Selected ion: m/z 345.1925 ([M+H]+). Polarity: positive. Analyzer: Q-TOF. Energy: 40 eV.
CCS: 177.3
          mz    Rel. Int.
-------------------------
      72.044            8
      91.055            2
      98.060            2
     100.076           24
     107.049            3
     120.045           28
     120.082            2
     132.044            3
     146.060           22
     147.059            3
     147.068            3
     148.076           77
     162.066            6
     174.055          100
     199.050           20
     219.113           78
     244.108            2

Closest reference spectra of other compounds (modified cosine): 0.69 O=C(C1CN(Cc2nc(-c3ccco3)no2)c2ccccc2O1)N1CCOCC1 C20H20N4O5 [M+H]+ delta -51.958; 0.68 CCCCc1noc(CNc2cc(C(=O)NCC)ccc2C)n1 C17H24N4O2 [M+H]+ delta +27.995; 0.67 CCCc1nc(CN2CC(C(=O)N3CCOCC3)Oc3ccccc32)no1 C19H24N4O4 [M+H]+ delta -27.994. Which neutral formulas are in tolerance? C10H26ClFN8O2 (+0.3 ppm), C18H24N4O3 (+1.1 ppm), C10H25FN6O6 (+9.5 ppm); 43 CHNOPSFCl formulas within 10 ppm. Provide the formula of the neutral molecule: C18H24N4O3. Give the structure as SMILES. CN(C)C(=O)C1CN(Cc2noc(C(C)(C)C)n2)c2ccccc2O1.
